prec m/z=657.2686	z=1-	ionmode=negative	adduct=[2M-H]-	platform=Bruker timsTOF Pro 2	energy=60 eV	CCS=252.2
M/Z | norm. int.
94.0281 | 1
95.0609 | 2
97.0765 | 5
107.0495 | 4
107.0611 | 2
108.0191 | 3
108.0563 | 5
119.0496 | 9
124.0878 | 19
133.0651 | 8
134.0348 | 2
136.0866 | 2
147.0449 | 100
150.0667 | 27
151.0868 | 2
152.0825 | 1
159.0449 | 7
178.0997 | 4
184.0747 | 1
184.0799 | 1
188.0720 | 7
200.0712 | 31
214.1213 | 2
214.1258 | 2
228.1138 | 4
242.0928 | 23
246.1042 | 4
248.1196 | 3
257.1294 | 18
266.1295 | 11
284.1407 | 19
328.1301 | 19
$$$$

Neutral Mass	329.1376
Precursor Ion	C34H37N6O8-
Formula	C17H19N3O4
Smiles	CC(C)(C(=O)O)n1cc(NC(=O)C2COc3ccccc3C2)cn1
